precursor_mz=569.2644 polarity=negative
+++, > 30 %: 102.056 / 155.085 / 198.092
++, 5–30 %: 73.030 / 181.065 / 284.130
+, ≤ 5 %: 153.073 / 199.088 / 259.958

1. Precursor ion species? [2M-H]-
2. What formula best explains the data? C17H19NO3
3. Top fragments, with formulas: 284.130 C17H18NO3-, 198.092 C13H12NO-, 181.065 C13H9O-, 155.085 C12H11-, 102.056 C4H8NO2-
4. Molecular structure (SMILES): c1ccc2ccc(CCC(=O)NCC(C)C(=O)O)cc2c1
5. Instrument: Bruker timsTOF Pro 2
6. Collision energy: 60 eV
7. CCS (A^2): 234.9
